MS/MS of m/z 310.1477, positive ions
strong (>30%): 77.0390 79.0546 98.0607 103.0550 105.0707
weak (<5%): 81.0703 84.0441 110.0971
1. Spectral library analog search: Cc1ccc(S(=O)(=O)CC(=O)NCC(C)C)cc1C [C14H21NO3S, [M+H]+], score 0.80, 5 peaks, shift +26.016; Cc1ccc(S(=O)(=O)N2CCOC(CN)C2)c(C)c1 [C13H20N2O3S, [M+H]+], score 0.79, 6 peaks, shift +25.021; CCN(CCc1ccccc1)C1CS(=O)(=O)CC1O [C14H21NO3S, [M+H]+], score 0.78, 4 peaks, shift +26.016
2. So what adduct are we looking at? [M+H]+
3. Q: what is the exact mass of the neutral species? 309.1399
4. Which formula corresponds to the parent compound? C16H23NO3S
5. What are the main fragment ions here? 105.0707 C8H9+; 103.0550 C8H7+; 98.0607 C5H8NO+; 79.0546 C6H7+; 77.0390 C6H5+
6. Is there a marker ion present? 77.0390 = phenyl
7. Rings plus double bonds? 6
8. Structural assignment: CCc1cccc(S(=O)(=O)N2CCOC3CCCCC32)c1
9. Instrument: Bruker timsTOF Pro 2
10. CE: 60 eV
11. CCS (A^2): 168.4
